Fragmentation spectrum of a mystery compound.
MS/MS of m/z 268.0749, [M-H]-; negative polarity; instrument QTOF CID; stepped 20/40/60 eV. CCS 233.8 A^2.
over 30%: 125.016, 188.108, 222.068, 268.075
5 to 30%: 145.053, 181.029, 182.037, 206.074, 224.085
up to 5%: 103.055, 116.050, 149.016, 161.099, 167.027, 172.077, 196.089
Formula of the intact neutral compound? C13H16ClNO3. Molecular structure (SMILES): CCCN(CC(=O)O)C(=O)c1ccc(Cl)c(C)c1.
